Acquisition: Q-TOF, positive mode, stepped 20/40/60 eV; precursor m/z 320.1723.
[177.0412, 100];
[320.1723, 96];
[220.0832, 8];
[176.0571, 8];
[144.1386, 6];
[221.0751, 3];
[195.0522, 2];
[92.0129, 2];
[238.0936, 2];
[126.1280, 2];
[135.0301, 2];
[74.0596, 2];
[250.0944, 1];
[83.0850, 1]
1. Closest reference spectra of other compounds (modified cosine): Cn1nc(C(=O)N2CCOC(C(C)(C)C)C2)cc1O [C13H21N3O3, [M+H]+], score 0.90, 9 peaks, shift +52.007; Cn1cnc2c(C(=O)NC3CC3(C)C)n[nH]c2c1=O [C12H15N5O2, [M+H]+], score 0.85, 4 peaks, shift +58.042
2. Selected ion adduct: [M+H]+
3. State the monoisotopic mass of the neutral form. 319.1644
4. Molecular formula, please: C15H21N5O3
5. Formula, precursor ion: C15H22N5O3+
6. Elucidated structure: CC(C)C1COCCN(C(=O)c2n[nH]c3c(=O)n(C)cnc23)C1
